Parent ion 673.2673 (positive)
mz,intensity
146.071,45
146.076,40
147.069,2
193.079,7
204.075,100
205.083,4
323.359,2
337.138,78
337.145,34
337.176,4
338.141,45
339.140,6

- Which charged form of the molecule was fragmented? [2M+H]+
- Enter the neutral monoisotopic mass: 336.1310
- Identify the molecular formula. C15H15F3N6
- Main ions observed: 204.075 C8H9F3N3+, 146.071 C8H8N3+
- Structural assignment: CN(Cc1nnc2n1CCCC2C(F)(F)F)c1ccc(C#N)cn1
- MS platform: Bruker timsTOF Pro 2
- Collision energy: 60 eV
- CCS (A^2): 285.0
